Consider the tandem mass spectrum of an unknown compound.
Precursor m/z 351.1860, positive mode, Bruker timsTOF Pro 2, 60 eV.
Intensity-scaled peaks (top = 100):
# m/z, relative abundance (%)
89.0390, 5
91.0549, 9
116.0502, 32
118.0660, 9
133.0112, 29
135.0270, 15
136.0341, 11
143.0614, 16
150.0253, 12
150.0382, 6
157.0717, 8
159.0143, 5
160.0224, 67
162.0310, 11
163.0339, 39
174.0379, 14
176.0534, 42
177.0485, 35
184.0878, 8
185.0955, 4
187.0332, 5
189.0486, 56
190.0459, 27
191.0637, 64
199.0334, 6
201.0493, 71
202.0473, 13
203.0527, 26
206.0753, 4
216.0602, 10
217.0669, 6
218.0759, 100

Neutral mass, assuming [M+H]+: 351.1860 - 1.0073 = 350.1787 Da.
Neutral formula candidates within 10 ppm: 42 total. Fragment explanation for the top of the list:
C17H26N4O2S +3.1 ppm, 97%
C14H22N8O3 -7.9 ppm, 74%
C22H26N2S -8.4 ppm, 71%
C16H25F3N2O3 -8.6 ppm, 78%
Best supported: C17H26N4O2S, mass error +3.1 ppm, RDBE 7.
The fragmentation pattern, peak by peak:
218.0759 C11H12N3S+, loss of C6H15NO2
201.0493 C11H9N2S+, loss of C6H18N2O2
191.0637 C10H11N2S+, loss of C7H16N2O2
190.0459 C9H8N3S+, loss of C8H19NO2
189.0486 C10H9N2S+, loss of C7H18N2O2
Pretty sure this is COCCN(CCOC)Cc1nc(N)c2c3c(sc2n1)CCCC3 - formula checks out as C17H26N4O2S.
